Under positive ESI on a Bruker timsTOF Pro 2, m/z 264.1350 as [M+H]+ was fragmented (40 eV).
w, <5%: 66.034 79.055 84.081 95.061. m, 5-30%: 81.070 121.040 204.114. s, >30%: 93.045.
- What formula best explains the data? C13H17N3O3
- Can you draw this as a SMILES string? Cc1nccnc1C(=O)N1CCCCC1CC(=O)O
